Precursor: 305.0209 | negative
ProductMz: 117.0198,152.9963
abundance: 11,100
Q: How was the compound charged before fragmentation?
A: [M+Cl]-
Q: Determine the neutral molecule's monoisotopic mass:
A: 270.0520
Q: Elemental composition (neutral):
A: C10H11ClN4O3
Q: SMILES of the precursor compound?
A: OCC1OC(n2cnc3c(Cl)ncnc32)CC1O
Q: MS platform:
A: Orbitrap ID-X
Q: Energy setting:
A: NCE 60
